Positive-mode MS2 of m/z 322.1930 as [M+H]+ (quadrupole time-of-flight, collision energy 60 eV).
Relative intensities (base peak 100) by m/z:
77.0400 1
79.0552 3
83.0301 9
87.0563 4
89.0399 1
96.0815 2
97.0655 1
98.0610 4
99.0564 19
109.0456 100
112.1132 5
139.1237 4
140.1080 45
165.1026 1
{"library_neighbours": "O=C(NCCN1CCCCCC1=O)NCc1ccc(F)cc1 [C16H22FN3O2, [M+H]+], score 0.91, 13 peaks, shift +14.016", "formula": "C17H24FN3O2", "fragments": "140.1080 C8H14NO+; 109.0456 C7H6F+; 99.0564 C4H7N2O+", "name": "3-[(4-fluorophenyl)methyl]-3-methyl-1-[2-(2-oxoazepan-1-yl)ethyl]urea", "smiles": "c1cc(F)ccc1CN(C)C(=O)NCCN1CCCCCC1=O"}
